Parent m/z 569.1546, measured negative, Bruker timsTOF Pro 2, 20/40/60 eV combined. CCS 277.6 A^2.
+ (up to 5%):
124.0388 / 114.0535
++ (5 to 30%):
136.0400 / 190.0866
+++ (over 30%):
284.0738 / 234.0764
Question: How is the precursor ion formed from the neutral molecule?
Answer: [2M-H]-
Question: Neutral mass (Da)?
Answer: 285.0813
Question: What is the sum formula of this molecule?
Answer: C13H13F2NO4
Question: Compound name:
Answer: 1-({[2-(difluoromethoxy)phenyl]formamido}methyl)cyclopropane-1-carboxylic acid
Question: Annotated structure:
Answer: O=C(NCC1(C(=O)O)CC1)c1ccccc1OC(F)F
